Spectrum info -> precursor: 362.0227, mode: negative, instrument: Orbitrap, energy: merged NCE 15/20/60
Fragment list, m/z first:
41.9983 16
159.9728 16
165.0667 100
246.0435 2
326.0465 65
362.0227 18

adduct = [M+Cl]-
candidate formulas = C14H15Cl2N3O2 (-2.5 ppm), C17H10FNO5 (-3.1 ppm), C12H14Cl2F3N3 (+4.9 ppm); 43 CHNOPSFCl formulas within 5 ppm
formula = C14H15Cl2N3O2
precursor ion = C14H15Cl3N3O2-
fragments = 326.0465 C14H14Cl2N3O2-, 165.0667 C8H9N2O2-, 159.9728 C6H4Cl2N-, 41.9983 CNO-
diagnostic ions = 41.9983 = cyanate
smiles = Cn1cccc1C(O)CNC(=O)Nc1ccc(Cl)c(Cl)c1
